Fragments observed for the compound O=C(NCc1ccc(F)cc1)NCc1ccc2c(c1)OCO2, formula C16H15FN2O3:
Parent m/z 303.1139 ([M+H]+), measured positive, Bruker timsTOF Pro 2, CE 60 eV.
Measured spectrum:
peak_mz: 135.045 109.045 105.034 79.055 77.039
I(rel): 100 4 26 10 48
CCS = 167.2
